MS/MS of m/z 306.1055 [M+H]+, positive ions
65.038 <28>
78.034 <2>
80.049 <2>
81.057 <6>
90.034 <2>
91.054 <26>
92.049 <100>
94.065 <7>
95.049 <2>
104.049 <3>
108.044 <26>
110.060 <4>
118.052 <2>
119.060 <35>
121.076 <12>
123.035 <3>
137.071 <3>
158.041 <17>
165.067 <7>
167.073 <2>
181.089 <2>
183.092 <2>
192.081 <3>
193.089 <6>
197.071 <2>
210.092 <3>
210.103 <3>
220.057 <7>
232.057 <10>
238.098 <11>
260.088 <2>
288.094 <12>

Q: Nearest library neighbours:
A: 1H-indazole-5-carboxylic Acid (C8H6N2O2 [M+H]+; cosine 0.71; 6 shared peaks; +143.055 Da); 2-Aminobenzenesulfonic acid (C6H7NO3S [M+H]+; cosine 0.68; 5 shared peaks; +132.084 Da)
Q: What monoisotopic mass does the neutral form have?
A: 305.0976
Q: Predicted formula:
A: C15H13F2N3O2
Q: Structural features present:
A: amide; benzene ring
Q: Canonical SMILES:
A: c1(OC(F)F)ccc(NC(=O)c2cc3c(nn2)CCC3)cc1
Q: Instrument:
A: Orbitrap ID-X
Q: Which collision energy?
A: NCE 60%
